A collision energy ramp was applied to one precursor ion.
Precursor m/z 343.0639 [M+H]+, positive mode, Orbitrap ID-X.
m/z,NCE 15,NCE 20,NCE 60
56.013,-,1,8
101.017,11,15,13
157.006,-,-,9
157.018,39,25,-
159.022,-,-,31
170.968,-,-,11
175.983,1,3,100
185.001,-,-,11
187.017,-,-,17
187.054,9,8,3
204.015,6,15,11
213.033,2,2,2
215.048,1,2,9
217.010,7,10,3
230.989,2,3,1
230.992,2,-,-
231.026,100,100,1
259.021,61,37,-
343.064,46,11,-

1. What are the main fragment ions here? 259.021 C9H11N2O3S2+; 231.026 C8H11N2O2S2+; 187.017 C6H7N2O3S+; 185.001 C6H5N2O3S+; 159.022 C5H7N2O2S+; 157.018 C4H5N4OS+
2. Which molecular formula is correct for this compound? C11H14N6O3S2
3. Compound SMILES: CCOC(=O)c1sc(NC(=O)CSc2nnnn2C)nc1C
